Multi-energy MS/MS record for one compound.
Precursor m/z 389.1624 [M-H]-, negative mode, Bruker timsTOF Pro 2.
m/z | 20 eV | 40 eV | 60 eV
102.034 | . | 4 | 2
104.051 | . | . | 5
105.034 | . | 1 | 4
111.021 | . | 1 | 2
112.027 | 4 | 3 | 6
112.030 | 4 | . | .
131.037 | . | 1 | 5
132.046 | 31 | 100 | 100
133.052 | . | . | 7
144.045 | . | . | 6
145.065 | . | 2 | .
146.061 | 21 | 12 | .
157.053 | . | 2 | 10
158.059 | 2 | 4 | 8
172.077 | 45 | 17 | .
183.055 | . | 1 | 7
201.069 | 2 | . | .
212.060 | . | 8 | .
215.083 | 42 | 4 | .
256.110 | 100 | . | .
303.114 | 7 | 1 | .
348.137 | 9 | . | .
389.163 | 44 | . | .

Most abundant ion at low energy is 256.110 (C14H14N3O2-); at high energy it is 132.046 (C8H6NO-).
fragments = 256.110 C14H14N3O2-; 215.083 C12H11N2O2-; 172.077 C11H10NO-; 146.061 C9H8NO-; 132.046 C8H6NO-
formula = C22H22N4O3
smiles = Cc1noc(C(C)NC(=O)C(Cc2ccccc2)N2Cc3ccccc3C2=O)n1
